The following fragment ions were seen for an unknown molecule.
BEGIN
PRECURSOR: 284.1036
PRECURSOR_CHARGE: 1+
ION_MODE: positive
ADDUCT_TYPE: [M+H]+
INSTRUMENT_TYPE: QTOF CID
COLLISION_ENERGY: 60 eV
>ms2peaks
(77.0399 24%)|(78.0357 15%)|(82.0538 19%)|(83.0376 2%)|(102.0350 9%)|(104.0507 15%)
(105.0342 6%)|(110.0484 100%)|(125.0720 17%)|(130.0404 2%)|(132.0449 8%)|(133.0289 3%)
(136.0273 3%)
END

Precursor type [M+H]+; M(neutral) = 284.1036 - 1.0073 = 283.0963 Da.
30 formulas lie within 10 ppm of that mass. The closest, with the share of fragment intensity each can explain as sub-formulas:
C8H13N9OS -0.2 ppm, 100%
C12H14FN3O4 -1.8 ppm, 100%
C15H13N3O3 +2.2 ppm, 100%
Coverage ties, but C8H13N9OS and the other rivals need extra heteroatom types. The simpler C15H13N3O3 is right (+2.2 ppm; RDBE 11).
The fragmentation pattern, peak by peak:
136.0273 C6H4N2O2+, loss of C9H10NO
132.0449 C8H6NO+, loss of C7H8N2O2
125.0720 C6H9N2O+, loss of C9H5NO2
110.0484 C5H6N2O+, loss of C10H8NO2
104.0507 C7H6N+, loss of C8H8N2O3
102.0350 C7H4N+, loss of C8H10N2O3
82.0538 C4H6N2+, loss of C11H8NO3
78.0357 C5H4N+, loss of C10H10N2O3
77.0399 C6H5+, loss of C9H9N3O3; phenyl
We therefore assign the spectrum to c1(NC(=O)Cc2noc3ccccc23)ncccc1OC, a compound of formula C15H13N3O3.
